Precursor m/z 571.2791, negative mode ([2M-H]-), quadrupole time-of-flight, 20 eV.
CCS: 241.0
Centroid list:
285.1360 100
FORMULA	C15H18N4O2
RDBE	9
